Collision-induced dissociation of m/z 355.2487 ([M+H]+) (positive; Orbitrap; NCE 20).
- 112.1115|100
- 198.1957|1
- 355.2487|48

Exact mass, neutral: 354.2420
Which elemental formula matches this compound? C21H30N4O
Tentative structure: Cc1ccc2[nH]c(C(=O)N3CCN(CC4CCCCN4C)CC3)cc2c1
